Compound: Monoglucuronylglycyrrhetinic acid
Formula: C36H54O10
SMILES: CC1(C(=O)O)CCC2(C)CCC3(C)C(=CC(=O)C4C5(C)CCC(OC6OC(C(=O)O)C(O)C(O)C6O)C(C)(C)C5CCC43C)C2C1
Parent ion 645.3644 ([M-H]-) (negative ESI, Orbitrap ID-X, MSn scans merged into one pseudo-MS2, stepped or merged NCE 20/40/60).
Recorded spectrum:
41.0031;5 = C2HO-, 44.9980;6 = CHO2-, 55.0186;11 = C3H3O-, 57.0342;21 = C3H5O-, 59.0133;11 = C2H3O2-, 71.0134;18 = C3H3O2-, 72.9925;11 = C2HO3-, 75.0081;93 = C2H3O3-, 83.0133;5 = C4H3O2-, 85.0290;100 = C4H5O2-, 87.0082;8 = C3H3O3-, 95.0135;14 = C5H3O2-, 99.0084;10 = C4H3O3-, 112.0160;5 = C5H4O3-, 113.0239;43 = C5H5O3-, 116.0109;11 = C4H4O4-, 117.0187;8 = C4H5O4-, 425.3420;6 = C29H45O2-, 469.3319;16 = C30H45O4-, 645.3652;51
